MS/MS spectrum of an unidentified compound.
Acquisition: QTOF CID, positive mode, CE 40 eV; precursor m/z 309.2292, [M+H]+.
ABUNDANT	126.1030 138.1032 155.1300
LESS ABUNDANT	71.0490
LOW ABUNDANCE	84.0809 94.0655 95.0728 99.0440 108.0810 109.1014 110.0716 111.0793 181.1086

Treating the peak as [M+H]+ leaves a neutral of 309.2292 - 1.0073 = 308.2219 Da.
Within 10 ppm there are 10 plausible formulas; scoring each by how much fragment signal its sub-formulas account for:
C9H28N10S 0.0 ppm, 56%
C16H28N4O2 +2.3 ppm, 100%
C14H33N2O3P -3.1 ppm, 96%
C9H25FN10O +7.3 ppm, 97%
C11H26F2N8 -9.5 ppm, 56%
We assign C16H28N4O2, which fits the MS/MS peaks best (+2.3 ppm; RDBE = 5).
Main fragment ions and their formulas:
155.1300 C7H15N4+, loss of C9H14O2
138.1032 C7H12N3+, loss of C9H17NO2
126.1030 C6H12N3+, loss of C10H17NO2
84.0809 C5H10N+, loss of C11H19N3O2
71.0490 C4H7O+, loss of C12H22N4O
Fragment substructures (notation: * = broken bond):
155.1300 *NCc1nnc(C(C)C)n1C
138.1032 *Cc1nnc(C(C)C)n1C
126.1030 *c1nnc(C(C)C)n1C
71.0490 *OC(*)C(C)C
The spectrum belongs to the C16H28N4O2 compound CC(C)c1nnc(CNC(=O)C2CCCOC2C(C)C)n1C.
